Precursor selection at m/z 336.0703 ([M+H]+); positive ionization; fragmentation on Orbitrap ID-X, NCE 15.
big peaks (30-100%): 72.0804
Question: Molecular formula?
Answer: C15H18BrN3O
Question: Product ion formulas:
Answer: 72.0804 C4H10N+
Question: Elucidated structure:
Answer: CC(c1nc(C2(c3ccccc3Br)CC2)no1)N(C)C
